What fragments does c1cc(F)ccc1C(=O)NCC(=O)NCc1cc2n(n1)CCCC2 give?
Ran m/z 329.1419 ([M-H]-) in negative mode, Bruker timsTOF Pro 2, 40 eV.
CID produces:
329.142 11
233.105 43
205.110 18
178.031 30
152.052 35
150.036 21
138.036 10
134.041 35
121.077 23
119.061 7
114.036 5
95.030 100
CCS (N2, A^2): 181.0
